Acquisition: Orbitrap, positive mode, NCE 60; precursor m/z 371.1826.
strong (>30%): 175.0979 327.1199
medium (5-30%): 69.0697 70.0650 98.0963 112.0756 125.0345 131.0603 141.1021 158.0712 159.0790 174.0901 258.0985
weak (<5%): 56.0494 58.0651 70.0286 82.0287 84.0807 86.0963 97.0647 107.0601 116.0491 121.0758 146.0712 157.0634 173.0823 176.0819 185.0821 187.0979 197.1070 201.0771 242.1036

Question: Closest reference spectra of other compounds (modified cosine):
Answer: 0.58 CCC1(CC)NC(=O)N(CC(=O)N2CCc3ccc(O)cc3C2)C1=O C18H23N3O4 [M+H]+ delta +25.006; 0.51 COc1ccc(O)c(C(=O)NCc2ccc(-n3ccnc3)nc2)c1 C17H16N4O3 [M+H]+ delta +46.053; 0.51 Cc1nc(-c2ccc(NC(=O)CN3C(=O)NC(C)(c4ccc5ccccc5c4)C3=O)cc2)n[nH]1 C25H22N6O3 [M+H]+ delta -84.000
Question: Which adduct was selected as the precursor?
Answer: [M+H]+
Question: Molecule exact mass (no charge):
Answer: 370.1753
Question: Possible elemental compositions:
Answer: C18H22N6O3 (0.0 ppm), C15H26ClF3N4O (+1.6 ppm), C17H32ClFO3S (+2.3 ppm), C17H26N2O7 (+3.6 ppm), C15H29ClF2N4S (-4.4 ppm); 37 CHNOPSFCl formulas within 5 ppm
Question: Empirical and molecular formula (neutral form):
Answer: C18H22N6O3
Question: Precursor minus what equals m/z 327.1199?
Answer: C3H8
Question: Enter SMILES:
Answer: CCC1(CC)NC(=O)N(CC(=O)NCc2ccnc(-n3ccnc3)c2)C1=O
